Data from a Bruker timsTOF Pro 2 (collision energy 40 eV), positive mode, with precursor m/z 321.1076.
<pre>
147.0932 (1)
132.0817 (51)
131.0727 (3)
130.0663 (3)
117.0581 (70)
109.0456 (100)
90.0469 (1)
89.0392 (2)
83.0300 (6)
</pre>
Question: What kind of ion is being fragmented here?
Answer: [M+H]+
Question: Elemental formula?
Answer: C16H17FN2O2S
Question: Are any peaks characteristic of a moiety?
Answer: 109.0456 = fluorobenzyl
Question: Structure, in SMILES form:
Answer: N(CC1(c2ccccn2)CC1)S(=O)(=O)Cc1cccc(F)c1
Question: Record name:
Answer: 1-(3-fluorophenyl)-N-{[1-(pyridin-2-yl)cyclopropyl]methyl}methanesulfonamide
